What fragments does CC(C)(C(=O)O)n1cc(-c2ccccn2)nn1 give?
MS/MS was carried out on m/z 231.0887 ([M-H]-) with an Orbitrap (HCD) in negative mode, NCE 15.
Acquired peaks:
dominant: 159.0926
intermediate: 118.0662	231.0885 [C11H11N4O2-]	145.0519 [C7H5N4-]
